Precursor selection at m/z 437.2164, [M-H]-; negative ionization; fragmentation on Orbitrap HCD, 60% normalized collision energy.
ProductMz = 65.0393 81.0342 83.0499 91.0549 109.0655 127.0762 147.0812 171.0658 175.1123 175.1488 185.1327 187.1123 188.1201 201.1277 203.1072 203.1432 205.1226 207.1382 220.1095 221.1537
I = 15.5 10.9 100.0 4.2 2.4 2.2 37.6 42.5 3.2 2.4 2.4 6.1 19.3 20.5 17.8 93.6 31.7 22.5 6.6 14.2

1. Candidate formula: C23H34O8
2. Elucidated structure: CC(O)C(O)C=CC=CC(=O)OC1C=C(C(=O)O)C(O)(CO)C2(C)CCCC(C)(C)C12
